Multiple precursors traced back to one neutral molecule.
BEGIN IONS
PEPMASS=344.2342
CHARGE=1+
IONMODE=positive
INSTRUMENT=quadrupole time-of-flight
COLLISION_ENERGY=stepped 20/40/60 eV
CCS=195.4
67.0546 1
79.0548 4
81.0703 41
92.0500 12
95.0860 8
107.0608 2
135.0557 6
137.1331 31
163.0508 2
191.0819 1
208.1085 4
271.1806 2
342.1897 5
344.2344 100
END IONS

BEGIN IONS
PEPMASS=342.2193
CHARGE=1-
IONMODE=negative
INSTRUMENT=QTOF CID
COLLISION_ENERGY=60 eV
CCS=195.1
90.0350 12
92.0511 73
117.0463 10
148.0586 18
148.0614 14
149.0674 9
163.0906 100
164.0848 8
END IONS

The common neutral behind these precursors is 343.2269 from 344.2342 as [M+H]+, 343.2266 from 342.2193 as [M-H]-.
What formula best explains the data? C20H29N3O2. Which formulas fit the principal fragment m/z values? from the [M+H]+ precursor, 137.1331 C10H17+; 135.0557 C7H7N2O+; 95.0860 C7H11+; 92.0500 C6H6N+; 81.0703 C6H9+. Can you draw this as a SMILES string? C1(NC(=O)c2ccc(C(=O)N(C)C)nc2C)CC2CCC1(C)C2(C)C.
